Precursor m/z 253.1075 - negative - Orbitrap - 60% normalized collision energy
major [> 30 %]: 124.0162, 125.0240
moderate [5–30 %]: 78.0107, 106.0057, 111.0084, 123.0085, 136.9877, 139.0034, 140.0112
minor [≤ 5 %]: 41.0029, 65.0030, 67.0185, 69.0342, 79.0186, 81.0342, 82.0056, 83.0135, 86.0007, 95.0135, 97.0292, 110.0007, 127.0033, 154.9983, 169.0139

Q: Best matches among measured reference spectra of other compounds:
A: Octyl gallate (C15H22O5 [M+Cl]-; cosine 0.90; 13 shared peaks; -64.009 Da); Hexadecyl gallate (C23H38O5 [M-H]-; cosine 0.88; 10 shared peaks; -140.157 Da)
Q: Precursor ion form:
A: [M-H]-
Q: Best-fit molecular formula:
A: C13H18O5
Q: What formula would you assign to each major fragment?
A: 140.0112 C6H4O4-, 139.0034 C6H3O4-, 125.0240 C6H5O3-, 124.0162 C6H4O3-, 123.0085 C6H3O3-, 106.0057 C6H2O2-, 78.0107 C5H2O-, 69.0342 C4H5O-
Q: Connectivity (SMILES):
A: CCCCCCOC(=O)c1cc(O)c(O)c(O)c1
Q: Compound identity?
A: Hexyl gallate
